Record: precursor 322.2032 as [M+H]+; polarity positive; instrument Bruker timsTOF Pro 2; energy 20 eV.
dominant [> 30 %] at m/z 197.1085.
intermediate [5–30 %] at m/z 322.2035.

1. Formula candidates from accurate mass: C19H23N5 (+1.8 ppm), C18H27NO4 (+6.0 ppm), C13H28ClN5O2 (+8.6 ppm); 17 CHNOPSFCl formulas within 10 ppm
2. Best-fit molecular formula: C19H23N5
3. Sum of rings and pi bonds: 11
4. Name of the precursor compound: 3-tert-butyl-1-({1-phenyl-1H,4H,5H,6H-cyclopenta[c]pyrazol-3-yl}methyl)-1H-1,2,4-triazole
5. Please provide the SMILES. n1c(C(C)(C)C)ncn1Cc1nn(-c2ccccc2)c2c1CCC2
